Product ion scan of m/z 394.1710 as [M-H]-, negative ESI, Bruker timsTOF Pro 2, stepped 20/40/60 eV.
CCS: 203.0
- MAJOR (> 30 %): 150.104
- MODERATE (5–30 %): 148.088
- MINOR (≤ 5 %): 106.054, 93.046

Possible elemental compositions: C15H30ClF4N3S (-0.6 ppm), C21H25N5OS (+0.7 ppm), C14H26FN5O7 (-8.5 ppm), C19H35Cl2NOS (-8.5 ppm), C12H28ClF2N5O5 (+9.0 ppm); 83 CHNOPSFCl formulas within 10 ppm. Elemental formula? C21H25N5OS. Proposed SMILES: C(C)(NC(=O)N1CCC(c2ccn[nH]2)CC1)c1sc(-c2ccccc2)nc1C. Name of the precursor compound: N-[1-(4-methyl-2-phenyl-1,3-thiazol-5-yl)ethyl]-4-(1H-pyrazol-5-yl)piperidine-1-carboxamide.
